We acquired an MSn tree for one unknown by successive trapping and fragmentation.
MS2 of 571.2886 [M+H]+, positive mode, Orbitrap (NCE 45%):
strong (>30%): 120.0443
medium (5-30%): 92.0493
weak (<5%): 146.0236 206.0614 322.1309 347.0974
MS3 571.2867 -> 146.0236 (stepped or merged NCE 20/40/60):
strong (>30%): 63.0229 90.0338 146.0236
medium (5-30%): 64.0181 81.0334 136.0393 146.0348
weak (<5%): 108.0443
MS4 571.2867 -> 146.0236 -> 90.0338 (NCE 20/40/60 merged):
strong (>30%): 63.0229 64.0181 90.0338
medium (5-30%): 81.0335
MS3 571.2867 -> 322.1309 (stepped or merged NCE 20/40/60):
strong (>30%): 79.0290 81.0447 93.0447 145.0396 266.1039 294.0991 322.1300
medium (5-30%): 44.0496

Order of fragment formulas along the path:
C29H35N10O3+ -(C21H31N9O)-> C8H4NO2+ -(C2O2)-> C6H4N+
- So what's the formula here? C29H34N10O3
- Structure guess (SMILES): CCn1nnc2c(N3CCOCC3)nc(-c3ccc(NC(=O)Nc4ccc(C(=O)N5CCN(C)CC5)cc4)cc3)nc21
